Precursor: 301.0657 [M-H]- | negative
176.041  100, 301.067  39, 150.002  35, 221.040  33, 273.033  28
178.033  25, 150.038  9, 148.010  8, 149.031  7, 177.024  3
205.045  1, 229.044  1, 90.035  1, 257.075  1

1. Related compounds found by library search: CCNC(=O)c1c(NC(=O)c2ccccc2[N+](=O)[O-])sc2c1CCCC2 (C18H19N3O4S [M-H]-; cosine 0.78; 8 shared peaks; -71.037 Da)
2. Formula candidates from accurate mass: C9H13F3N2O6 (+1.3 ppm), C15H14N2O3S (+1.5 ppm), C17H12F2O3 (-8.2 ppm), C8H14F3N4O3P (-8.6 ppm), C13H13F3N2OS (+9.6 ppm); 59 CHNOPSFCl formulas within 10 ppm
3. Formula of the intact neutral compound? C15H14N2O3S
4. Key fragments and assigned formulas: 273.033 C13H9N2O3S-, 221.040 C10H9N2O2S-, 176.041 C9H8N2S-
5. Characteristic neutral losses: C2H4 (ethylene) to 273.033
6. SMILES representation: O=c1[nH]c2sc3c(c2c(=O)n1Cc1ccco1)CCCC3
7. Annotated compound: 4-[(furan-2-yl)methyl]-8-thia-4,6-diazatricyclo[7.4.0.0,2,7]trideca-1(9),2(7)-diene-3,5-dione
8. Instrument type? Bruker timsTOF Pro 2
9. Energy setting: 40 eV
10. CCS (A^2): 170.3
